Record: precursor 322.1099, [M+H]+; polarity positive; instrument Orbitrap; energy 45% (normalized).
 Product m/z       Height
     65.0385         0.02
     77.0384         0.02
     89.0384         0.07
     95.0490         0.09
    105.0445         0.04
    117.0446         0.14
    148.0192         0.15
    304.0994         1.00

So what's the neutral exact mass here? 321.1026. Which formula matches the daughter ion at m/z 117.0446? C7H5N2+. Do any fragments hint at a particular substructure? 77.0384 = phenyl. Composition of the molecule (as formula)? C17H12FN5O. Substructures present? amide; nitrile; benzene ring; aryl fluoride. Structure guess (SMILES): Cc1nc(NC(=O)c2ccc(C#N)cc2F)nn1-c1ccccc1.
